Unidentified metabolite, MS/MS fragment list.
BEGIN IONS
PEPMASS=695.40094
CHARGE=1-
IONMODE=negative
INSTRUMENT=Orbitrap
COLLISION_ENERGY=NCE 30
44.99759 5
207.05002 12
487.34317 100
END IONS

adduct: [M+HCOO]-
formula: C36H58O10
class: Lipids and lipid-like molecules > Prenol lipids > Terpene glycosides
np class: Terpenoids; Triterpenoids; Ursane and Taraxastane triterpenoids
smiles: CC1CCC2(C(=O)OC3OC(CO)C(O)C(O)C3O)CCC3(C)C(=CCC4C5(C)CCC(O)C(C)(CO)C5CCC43C)C2C1(C)O
name: Pedunculoside
